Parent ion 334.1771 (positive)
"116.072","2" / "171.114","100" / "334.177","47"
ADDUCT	[M+H]+
FORMULA	C17H23N3O4
FRAGMENTS	171.114 C8H15N2O2+
GROUPS	amide; methoxy; tertiary amine; benzene ring; piperazine
SMILES	COCC(=O)N1CCN(CC(=O)N2CCOc3ccccc32)CC1
INSTRUMENT	Bruker timsTOF Pro 2
COLLISION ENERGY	20 eV
CCS	181.4
